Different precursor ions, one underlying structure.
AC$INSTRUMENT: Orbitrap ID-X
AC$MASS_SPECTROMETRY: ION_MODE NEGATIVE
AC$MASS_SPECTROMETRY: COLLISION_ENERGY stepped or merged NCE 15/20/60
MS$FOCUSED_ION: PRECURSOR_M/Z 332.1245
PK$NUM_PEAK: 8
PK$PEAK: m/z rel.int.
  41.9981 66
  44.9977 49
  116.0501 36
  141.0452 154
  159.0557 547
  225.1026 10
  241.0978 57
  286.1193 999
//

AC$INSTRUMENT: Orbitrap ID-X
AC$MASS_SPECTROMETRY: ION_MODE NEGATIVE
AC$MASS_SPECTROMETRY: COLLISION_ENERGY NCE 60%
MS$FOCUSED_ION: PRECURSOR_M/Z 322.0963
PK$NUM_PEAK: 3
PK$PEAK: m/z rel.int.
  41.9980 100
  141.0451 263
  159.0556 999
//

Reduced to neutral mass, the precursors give 287.1263 from 332.1245 as [M+HCOO]-, 287.1269 from 322.0963 as [M+Cl]-.
Q: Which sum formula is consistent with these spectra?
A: C15H17N3O3
Q: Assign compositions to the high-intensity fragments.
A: from the [M+Cl]- precursor, 159.0556 C9H7N2O-; 41.9980 CNO-
Q: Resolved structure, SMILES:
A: NC(=O)C1(O)CCN(C(=O)c2cccc3cc[nH]c23)CC1
